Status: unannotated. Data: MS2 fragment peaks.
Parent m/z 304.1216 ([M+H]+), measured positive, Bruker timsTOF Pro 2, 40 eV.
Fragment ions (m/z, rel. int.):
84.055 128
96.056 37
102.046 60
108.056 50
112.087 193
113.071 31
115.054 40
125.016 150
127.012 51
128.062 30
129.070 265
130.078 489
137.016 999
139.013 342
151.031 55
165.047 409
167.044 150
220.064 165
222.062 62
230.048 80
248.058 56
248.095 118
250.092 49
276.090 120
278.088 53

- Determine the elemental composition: C16H18ClN3O
- Any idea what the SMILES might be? c1cc(NC(=O)C2(c3ccc(Cl)cc3)CCC2)n(CC)n1
